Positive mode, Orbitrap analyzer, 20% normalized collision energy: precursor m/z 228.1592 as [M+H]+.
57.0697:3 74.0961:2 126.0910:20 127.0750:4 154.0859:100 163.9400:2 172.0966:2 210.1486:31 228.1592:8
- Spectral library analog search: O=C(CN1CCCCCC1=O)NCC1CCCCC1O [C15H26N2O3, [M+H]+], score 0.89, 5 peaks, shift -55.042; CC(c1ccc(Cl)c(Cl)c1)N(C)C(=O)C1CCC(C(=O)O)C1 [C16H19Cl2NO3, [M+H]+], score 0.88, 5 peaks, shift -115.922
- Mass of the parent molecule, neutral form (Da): 227.1521
- Suggest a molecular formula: C12H21NO3
- Assign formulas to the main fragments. 210.1486 C12H20NO2+; 154.0859 C8H12NO2+; 126.0910 C7H12NO+
- Moieties: carboxylic acid, amide
- Annotation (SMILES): CC(C)(C)NC(=O)CC1(C(=O)O)CCCC1
